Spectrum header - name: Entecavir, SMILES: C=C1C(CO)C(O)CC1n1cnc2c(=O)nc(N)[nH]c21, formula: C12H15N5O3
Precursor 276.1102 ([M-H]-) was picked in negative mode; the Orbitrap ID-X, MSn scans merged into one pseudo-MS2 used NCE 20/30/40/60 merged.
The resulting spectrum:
65.9983, 130 | 66.0096, 545 | 104.0503, 111 | 106.0283, 297 C4H2N4- | 108.0202, 360 | 125.0467, 109 | 133.0154, 932 C5HN4O- | 149.0342, 389 C5H3N5O- | 150.0420, 999 C5H4N5O- | 228.0883, 830 C11H10N5O- | 246.0989, 806 C11H12N5O2- | 276.1092, 663 C12H14N5O3-
